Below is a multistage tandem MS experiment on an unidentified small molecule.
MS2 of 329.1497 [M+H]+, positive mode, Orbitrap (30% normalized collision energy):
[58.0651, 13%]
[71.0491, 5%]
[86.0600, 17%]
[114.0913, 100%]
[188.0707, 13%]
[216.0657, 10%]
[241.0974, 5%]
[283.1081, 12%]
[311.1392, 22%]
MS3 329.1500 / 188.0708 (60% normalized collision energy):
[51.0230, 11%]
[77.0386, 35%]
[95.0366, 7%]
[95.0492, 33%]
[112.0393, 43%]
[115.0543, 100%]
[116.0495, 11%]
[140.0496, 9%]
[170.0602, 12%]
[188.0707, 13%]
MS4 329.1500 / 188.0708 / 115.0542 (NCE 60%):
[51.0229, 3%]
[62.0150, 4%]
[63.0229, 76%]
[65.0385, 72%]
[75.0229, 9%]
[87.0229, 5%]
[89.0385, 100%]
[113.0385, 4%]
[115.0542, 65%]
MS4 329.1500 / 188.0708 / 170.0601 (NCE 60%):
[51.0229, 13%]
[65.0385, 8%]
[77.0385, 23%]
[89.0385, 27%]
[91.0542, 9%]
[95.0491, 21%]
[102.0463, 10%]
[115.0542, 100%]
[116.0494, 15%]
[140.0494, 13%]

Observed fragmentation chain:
C18H21N2O4+, minus C7H11NO2 gives C11H10NO2+, minus H2O gives C11H8NO+
Question: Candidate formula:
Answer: C18H20N2O4
Question: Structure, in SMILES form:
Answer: O=C(c1cc(Oc2ccccc2)ccn1)N1CCOCC1CCO
